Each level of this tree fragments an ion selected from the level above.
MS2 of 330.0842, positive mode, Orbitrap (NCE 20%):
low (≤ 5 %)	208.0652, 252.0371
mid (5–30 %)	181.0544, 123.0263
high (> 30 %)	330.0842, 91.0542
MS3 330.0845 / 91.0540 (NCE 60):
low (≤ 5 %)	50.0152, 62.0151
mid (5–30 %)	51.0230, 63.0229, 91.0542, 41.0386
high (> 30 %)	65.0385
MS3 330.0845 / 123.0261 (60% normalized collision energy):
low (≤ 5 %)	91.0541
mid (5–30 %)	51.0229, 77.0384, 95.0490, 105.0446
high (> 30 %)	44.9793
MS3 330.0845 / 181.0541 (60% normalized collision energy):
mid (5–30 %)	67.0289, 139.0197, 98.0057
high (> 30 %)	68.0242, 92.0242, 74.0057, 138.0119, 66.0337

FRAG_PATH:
C15H16N5S2+, minus C8H9N5S2 gives C7H7+
C15H16N5S2+, minus C8H9N5S gives C7H7S+
ADDUCT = [M+H]+
FORMULA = C15H15N5S2
NAME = 4-[3-(benzylsulfanyl)-1H-1,2,4-triazol-1-yl]-6-methyl-2-(methylsulfanyl)pyrimidine
SMILES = CSc1nc(C)cc(-n2cnc(SCc3ccccc3)n2)n1
